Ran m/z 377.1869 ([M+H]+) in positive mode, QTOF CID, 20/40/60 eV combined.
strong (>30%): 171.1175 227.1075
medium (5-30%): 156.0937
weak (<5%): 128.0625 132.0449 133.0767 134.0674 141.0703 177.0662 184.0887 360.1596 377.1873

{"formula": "C23H24N2O3", "smiles": "O=C(Nc1ccccc1CC(N)=O)c1ccc(-c2ccc(C(C)(C)C)cc2)o1"}
